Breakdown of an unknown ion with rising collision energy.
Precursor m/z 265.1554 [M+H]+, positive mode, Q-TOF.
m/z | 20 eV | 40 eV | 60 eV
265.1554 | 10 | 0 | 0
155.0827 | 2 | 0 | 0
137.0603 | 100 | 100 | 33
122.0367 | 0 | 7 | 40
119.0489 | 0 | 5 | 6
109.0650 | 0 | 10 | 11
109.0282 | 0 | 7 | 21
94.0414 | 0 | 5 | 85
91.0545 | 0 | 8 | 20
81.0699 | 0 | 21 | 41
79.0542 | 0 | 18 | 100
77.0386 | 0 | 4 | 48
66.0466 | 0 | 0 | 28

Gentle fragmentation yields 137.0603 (C8H9O2+) as the main ion, while stronger fragmentation makes 79.0542 (C6H7+) the main ion.
Q: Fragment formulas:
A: 137.0603 C8H9O2+, 122.0367 C7H6O2+, 109.0650 C7H9O+, 94.0414 C6H6O+, 91.0545 C7H7+, 81.0699 C6H9+, 79.0542 C6H7+, 77.0386 C6H5+
Q: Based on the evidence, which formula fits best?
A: C14H20N2O3
Q: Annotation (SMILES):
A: C1(NC(C)=O)CCN(C(=O)c2ccoc2C(C)C)C1
